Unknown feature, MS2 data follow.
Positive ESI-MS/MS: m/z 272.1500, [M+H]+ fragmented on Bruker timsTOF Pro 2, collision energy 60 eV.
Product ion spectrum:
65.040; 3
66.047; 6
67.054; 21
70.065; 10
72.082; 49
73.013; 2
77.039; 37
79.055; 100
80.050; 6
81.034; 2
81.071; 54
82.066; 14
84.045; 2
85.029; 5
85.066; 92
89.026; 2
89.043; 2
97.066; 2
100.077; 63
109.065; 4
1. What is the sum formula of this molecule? C13H21NO5
2. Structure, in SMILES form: CC1CN(C(=O)CC2CCCCO2)CC(C(=O)O)O1
